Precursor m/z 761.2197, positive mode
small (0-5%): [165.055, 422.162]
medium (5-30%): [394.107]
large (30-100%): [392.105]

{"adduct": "[2M+Na]+", "neutral_mass": "369.1147", "formula": "C19H19N3O3S", "instrument": "Bruker timsTOF Pro 2", "collision_energy": "60 eV", "ccs": "268.9"}
